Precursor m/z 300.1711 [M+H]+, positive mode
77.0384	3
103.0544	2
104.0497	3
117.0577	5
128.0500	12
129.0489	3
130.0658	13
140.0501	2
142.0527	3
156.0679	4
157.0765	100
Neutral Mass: 299.1634
Candidate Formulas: C17H21N3O2 (+1.5 ppm), C12H22ClN7 (+4.4 ppm), C16H26ClNO2 (-4.6 ppm), C12H21F4N3O (+5.8 ppm), C15H20F3N3 (+9.7 ppm); 23 CHNOPSFCl formulas within 10 ppm
Formula: C17H21N3O2
Fragments: 157.0765 C10H9N2+, 156.0679 C10H8N2+, 128.0500 C9H6N+
Diagnostic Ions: 77.0384 = phenyl
Groups: carboxylic acid; tertiary amine; benzene ring; piperidine; pyrazole
Smiles: C(c1cnn(-c2ccccc2)c1)N1CCCC(C(=O)O)C1C
Instrument: Bruker timsTOF Pro 2
Collision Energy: 40 eV
Ccs: 174.9
